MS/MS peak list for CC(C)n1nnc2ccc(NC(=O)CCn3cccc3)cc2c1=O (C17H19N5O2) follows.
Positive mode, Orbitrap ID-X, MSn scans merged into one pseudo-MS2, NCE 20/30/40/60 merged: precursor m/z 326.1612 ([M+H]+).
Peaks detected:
# Mass I(rel) Annotation
53.0385 5
80.0493 100 C5H6N+
107.0602 8 C6H7N2+
122.0599 20 C7H8NO+
135.0552 5 C7H7N2O+
159.0916 9
177.1023 9
197.0708 4
214.0975 6
238.0975 3
256.1081 37
280.1447 4
284.1146 12 C14H14N5O2+
298.1554 2
326.1611 29 C17H20N5O2+
